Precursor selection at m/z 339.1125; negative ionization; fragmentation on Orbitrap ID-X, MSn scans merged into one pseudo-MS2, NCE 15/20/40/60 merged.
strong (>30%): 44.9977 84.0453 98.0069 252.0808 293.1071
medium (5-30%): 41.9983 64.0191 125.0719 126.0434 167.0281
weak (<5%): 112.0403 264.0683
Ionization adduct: [M+HCOO]-. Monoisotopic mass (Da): 294.1150. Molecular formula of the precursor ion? C14H19N4O4S-. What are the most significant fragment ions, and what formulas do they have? 293.1071 C13H17N4O2S-; 98.0069 C4H4NS-; 84.0453 C4H6NO-. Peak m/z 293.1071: C13H17N4O2S-. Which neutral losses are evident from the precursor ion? CH2O2 (formic acid from the adduct) to 293.1071. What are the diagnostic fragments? 41.9983 = cyanate. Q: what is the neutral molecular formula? C13H18N4O2S. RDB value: 7. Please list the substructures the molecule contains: urea, thiazole. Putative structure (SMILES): CCc1onc(C)c1NC(=O)NC(C)c1ncc(C)s1.
